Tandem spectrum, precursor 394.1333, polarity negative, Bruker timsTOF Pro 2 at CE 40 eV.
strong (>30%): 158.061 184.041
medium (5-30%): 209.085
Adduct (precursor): [M-H]-
Exact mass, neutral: 395.1401
Determine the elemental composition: C22H22ClN3O2
Q: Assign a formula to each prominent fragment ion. 209.085 C11H14ClN2-; 184.041 C11H6NO2-; 158.061 C10H8NO-
Which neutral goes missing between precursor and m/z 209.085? C11H7NO2
rdbe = 13
Write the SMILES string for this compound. O=C(Cc1cc2ccccc2[nH]c1=O)Nc1cc(Cl)ccc1N1CCCCC1
